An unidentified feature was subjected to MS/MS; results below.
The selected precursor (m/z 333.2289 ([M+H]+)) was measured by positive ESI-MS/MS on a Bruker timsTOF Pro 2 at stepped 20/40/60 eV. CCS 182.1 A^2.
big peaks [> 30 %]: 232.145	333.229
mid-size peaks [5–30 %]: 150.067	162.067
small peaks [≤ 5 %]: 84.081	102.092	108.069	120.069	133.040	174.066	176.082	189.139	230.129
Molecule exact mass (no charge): 332.2212. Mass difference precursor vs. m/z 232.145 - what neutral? C5H11NO. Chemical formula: C18H28N4O2. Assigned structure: O=C(NCc1ccnc(N2CCCCCC2)c1)N(CCO)C1CC1.
